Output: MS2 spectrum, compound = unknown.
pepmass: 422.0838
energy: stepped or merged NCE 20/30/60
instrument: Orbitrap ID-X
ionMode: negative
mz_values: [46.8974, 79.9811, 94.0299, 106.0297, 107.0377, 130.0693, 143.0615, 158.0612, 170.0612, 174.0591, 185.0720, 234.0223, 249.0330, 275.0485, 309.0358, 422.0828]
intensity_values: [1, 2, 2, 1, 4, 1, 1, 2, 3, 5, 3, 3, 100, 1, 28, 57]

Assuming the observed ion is [M-H]-, M is 422.0838 + 1.0073 = 423.0911 Da.
Accurate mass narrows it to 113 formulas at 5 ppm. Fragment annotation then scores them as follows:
C15H19F2N3O7S -0.2 ppm, 99%
C12H22N7O4PS2 -0.4 ppm, 99%
C18H21N3O5S2 -2.8 ppm, 99%
Rather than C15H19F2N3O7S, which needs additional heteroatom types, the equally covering C18H21N3O5S2 is selected (-2.8 ppm, RDBE 10).
Observed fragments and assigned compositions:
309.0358 C13H13N2O3S2-, loss of C5H7NO2
249.0330 C11H9N2O3S-, loss of C7H11NO2S
174.0591 C7H12NO2S-, loss of C11H8N2O3S
Here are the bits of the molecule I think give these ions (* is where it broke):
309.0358 *SCCN(*)S(=O)(=O)c1ccc(Oc2ccncc2)cc1
249.0330 *N(*)S(=O)(=O)c1ccc(Oc2ccncc2)cc1
174.0591 *CCSC(C)(C)C(*)C(=O)NO
Spectrum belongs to Prinomastat (C18H21N3O5S2); structure given as CC1(C)SCCN(S(=O)(=O)c2ccc(Oc3ccncc3)cc2)C1C(=O)NO.
